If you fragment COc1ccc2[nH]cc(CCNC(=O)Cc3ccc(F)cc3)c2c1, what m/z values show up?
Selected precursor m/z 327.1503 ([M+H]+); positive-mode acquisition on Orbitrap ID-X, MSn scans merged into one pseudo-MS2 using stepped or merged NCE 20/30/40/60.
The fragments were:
strong (>30%): 174.0912 159.0677 130.0650
medium (5-30%): 143.0728 131.0728 115.0541
weak (<5%): 103.0541 77.0384
